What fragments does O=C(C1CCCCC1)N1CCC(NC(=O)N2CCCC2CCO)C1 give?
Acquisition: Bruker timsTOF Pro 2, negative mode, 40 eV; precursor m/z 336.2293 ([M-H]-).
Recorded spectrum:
strong (>30%): 80.050 82.065 112.076 114.093 126.093 140.109 193.133 195.150 238.155
medium (5-30%): 96.082 221.129 318.220 336.230
weak (<5%): 111.055 198.151
Ion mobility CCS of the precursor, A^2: 190.8
